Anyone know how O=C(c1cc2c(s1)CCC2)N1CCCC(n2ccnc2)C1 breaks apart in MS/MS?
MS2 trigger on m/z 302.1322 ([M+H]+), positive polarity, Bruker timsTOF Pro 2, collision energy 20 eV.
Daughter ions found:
151.022 [0.69] 153.018 [0.04] 234.095 [1.00] 236.093 [0.07] 302.133 [0.81]
CCS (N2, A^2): 175.1
